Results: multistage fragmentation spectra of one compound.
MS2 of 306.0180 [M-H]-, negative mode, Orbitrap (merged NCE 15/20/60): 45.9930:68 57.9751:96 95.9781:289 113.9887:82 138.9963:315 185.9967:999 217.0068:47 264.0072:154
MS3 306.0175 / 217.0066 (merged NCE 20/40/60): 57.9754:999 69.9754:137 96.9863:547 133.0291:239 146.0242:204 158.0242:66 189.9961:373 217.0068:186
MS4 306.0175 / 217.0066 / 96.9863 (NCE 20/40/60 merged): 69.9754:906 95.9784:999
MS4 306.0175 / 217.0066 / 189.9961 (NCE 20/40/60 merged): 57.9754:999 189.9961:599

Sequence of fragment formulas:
C12H8N3O5S-, minus C2H3NO3 gives C10H5N2O2S-, minus C7H4O2 gives C3HN2S-
C12H8N3O5S-, minus C2H3NO3 gives C10H5N2O2S-, minus CHN gives C9H4NO2S-
1. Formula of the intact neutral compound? C12H9N3O5S
2. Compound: Nitazoxanide
3. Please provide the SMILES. CC(=O)Oc1ccccc1C(=O)Nc1ncc([N+](=O)[O-])s1
